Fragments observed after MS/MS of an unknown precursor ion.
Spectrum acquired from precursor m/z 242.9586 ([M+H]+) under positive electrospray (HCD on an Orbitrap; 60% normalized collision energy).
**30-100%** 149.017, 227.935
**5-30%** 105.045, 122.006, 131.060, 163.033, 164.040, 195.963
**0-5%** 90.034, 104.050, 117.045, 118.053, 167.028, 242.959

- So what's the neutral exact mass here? 241.9513
- Formula, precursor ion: C8H8BrN2S+
- Write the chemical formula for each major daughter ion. 227.935 C7H5BrN2S+, 195.963 C7H5BrN2+, 164.040 C8H8N2S+, 163.033 C8H7N2S+, 149.017 C7H5N2S+
- The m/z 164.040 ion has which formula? C8H8N2S+
- Neutral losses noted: CH3 (a methyl radical) to 227.935, Br (a bromine radical) to 164.040, BrH (hydrogen bromide) to 163.033
- From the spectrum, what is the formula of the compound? C8H7BrN2S
- Rings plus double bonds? 6
- Groups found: thioether; benzene ring; imidazole; aryl bromide
- So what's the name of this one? 6-bromo-2-methylsulfanyl-1H-benzimidazole
- SMILES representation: CSc1nc2ccc(Br)cc2[nH]1
